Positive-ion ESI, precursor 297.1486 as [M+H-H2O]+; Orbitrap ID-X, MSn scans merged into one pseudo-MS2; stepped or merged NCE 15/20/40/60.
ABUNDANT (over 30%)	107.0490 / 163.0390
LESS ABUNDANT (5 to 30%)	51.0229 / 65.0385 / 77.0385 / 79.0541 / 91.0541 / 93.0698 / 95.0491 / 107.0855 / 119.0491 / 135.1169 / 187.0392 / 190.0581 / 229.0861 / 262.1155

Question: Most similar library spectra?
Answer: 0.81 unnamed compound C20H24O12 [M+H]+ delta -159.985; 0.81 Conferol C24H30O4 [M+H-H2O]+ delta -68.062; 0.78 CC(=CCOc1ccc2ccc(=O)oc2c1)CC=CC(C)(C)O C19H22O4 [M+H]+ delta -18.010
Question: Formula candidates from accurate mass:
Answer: C19H22O4 (+0.3 ppm), C12H22N6O2S (-1.9 ppm), C11H26N2O6S (+2.3 ppm), C14H25F3O2S (-2.7 ppm); 18 CHNOPSFCl formulas within 5 ppm
Question: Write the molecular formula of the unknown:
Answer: C19H22O4
Question: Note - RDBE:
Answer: 9
Question: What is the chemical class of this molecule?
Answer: Prenol lipids / Terpene lactones
Question: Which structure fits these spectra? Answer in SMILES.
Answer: CC(C)=CC(O)CC(C)=CCOc1ccc2ccc(=O)oc2c1
Question: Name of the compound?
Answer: Anisocoumarin h
Question: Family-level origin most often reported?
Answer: Rutaceae
